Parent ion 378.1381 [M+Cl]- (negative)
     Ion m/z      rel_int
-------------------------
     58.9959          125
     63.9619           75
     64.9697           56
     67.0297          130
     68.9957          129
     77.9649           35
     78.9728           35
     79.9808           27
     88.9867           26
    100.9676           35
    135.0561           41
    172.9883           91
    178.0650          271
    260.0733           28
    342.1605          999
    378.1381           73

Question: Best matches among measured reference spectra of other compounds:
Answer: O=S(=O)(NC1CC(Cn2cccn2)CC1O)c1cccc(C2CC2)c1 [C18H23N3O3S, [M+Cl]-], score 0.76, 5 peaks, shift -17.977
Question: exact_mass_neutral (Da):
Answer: 343.1678
Question: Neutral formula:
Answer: C14H25N5O3S
Question: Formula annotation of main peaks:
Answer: 342.1605 C14H24N5O3S-; 67.0297 C3H3N2-; 63.9619 O2S-
Question: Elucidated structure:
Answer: CN1CCN(S(=O)(=O)NC2CC(Cn3cccn3)CC2O)CC1
Question: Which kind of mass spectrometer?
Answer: Orbitrap ID-X, MSn scans merged into one pseudo-MS2
Question: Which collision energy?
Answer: stepped or merged NCE 15/20/40/60
